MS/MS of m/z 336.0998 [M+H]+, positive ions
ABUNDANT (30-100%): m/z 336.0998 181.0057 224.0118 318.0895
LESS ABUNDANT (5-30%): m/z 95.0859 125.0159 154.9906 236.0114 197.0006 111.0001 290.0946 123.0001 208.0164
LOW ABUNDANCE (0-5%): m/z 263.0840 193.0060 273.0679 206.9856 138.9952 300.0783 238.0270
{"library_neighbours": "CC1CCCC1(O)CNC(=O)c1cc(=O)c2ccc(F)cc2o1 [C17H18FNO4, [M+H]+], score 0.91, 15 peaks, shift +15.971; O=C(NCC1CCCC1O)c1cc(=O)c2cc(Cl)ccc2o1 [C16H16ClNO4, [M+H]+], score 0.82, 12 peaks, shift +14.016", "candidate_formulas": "C17H18ClNO4 (+0.3 ppm), C14H19ClFNO5 (-3.1 ppm), C10H20F2NO7P (-6.0 ppm); 79 CHNOPSFCl formulas within 10 ppm", "formula": "C17H18ClNO4", "fragments": "318.0895 C17H17ClNO3+; 224.0118 C10H7ClNO3+; 181.0057 C9H6ClO2+", "neutral_losses": "H2O (water) to 318.0895", "smiles": "O=C(NCC1(O)CCCCC1)c1cc(=O)c2cc(Cl)ccc2o1", "instrument": "Bruker timsTOF Pro 2", "collision_energy": "20/40/60 eV combined", "ccs": "281.7"}
